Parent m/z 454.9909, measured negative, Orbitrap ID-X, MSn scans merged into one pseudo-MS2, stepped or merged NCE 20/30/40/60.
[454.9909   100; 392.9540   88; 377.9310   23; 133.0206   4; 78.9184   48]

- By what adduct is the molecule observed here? [M-H]-
- Monoisotopic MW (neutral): 456.0000
- Which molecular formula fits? C17H15BrClFN4O3
- Annotated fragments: 392.9540 C15H8BrClFN4O-, 78.9184 Br-
- Structurally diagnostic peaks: 78.9184 = bromide
- Give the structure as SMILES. Cn1cnc2c(F)c(Nc3ccc(Br)cc3Cl)c(C(=O)NOCCO)cc21
- Known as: Selumetinib
